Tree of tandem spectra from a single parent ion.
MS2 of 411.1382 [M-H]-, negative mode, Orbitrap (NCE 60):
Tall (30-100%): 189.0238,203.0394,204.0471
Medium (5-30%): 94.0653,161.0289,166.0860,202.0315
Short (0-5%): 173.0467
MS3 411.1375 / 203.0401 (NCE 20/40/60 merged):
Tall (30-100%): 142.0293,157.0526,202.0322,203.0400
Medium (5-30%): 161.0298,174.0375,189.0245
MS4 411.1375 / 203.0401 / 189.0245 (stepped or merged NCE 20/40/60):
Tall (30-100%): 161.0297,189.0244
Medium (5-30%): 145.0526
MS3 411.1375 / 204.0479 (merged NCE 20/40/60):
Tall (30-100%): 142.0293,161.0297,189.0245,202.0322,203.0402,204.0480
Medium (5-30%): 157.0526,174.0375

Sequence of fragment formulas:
C22H23N2O4S-, minus C11H14NO3 gives C11H9NOS-, minus CH2 gives C10H7NOS-
C22H23N2O4S-, minus C11H13NO3 gives C11H10NOS-
Elemental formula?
C22H24N2O4S
Which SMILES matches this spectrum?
c12ccc(OC)cc1nc(SCC(=O)c1[nH]c(C)c(C(=O)OCC)c1C)cc2C
